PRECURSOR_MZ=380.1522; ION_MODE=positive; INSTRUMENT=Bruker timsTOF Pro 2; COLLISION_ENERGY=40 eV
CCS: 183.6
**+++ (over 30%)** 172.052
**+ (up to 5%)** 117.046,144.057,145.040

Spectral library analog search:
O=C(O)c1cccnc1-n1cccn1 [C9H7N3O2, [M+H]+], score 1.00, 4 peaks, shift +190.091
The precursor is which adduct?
[M+H]+
What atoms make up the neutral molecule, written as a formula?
C20H18FN5O2
Looking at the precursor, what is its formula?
C20H19FN5O2+
Double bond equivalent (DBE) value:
14
Deduced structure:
CN(C(=O)c1cccnc1-n1cccn1)C1CCN(c2ccccc2F)C1=O
